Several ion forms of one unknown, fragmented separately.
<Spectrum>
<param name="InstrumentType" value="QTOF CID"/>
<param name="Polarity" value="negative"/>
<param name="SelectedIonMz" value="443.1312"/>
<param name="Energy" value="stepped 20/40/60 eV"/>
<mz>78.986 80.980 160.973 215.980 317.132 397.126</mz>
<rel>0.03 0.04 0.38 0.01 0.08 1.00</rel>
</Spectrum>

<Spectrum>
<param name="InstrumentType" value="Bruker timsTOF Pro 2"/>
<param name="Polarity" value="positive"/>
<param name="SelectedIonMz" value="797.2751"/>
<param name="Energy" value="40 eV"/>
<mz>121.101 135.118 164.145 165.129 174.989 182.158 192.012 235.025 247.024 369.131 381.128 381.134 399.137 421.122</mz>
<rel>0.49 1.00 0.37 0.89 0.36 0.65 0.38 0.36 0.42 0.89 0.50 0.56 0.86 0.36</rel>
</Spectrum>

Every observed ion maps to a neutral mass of 398.1330 from 443.1312 as [M+HCOO]-; 398.1339 from 797.2751 as [2M+H]+.
Provide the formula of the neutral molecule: C18H26N2O4S2. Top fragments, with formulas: from the [2M+H]+ precursor, 174.989 C6H7O2S2+, 164.145 C11H18N+, 135.118 C10H15+, 121.101 C9H13+. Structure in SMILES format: CS(=O)(=O)c1ccc(CNC(=O)N2CC3(CCC3)C2C2CCOCC2)s1.
